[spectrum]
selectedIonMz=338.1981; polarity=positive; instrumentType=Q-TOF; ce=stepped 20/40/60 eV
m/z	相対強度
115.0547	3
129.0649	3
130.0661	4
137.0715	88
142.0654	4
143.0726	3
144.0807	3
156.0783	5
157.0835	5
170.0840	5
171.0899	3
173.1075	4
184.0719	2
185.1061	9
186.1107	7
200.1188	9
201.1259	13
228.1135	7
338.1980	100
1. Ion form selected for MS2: [M+H]+
2. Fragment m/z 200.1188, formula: C12H14N3+
3. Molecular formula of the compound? C19H23N5O
4. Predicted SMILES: Cc1nn(C)c(C)c1C(=O)NCc1cc(N(C)C)nc2ccccc12
